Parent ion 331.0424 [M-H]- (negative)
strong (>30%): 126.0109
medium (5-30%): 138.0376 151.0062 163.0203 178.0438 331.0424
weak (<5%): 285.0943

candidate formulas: C15H13ClN4OS (-0.6 ppm), C9H14F2N2O7S (+2.1 ppm), C20H12O3S (-3.1 ppm), C17H14Cl2N2O (+4.1 ppm), C18H11F3OS (+4.2 ppm); 51 CHNOPSFCl formulas within 5 ppm
formula: C15H13ClN4OS
fragments: 178.0438 C8H8N3S-; 151.0062 C7H4ClN2-; 126.0109 C6H5ClN-
groups: urea, benzene ring, thiazole, aryl chloride
smiles: Cn1c(=NNC(=O)Nc2ccc(Cl)cc2)sc2ccccc21
instrument: Orbitrap ID-X
collision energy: NCE 20
